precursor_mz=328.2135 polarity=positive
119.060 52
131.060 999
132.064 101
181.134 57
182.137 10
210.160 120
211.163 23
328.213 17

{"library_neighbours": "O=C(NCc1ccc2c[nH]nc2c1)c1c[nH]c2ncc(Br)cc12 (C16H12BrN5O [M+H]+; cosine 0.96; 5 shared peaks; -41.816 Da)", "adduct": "[M+H]+", "neutral_mass": "327.2059", "formula": "C18H25N5O", "precursor_ion": "C18H26N5O+", "smiles": "CN1CCCC2(CCN(C(=O)NCc3cnn4ccccc34)C2)C1", "instrument": "Bruker timsTOF Pro 2", "collision_energy": "20 eV", "ccs": "172.7"}
